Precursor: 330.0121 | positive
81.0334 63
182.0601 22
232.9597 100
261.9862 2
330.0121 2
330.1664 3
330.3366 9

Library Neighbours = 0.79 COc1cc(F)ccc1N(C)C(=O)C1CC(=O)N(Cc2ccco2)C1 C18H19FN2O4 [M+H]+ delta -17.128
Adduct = [M+H]+
Neutral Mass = 329.0051
Formula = C16H12BrNO2
Precursor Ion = C16H13BrNO2+
Smiles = O=C(NCc1ccco1)c1cccc2c(Br)cccc12
Name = 5-bromo-N-(2-furylmethyl)-1-naphthamide
Instrument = Orbitrap ID-X
Collision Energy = NCE 20%
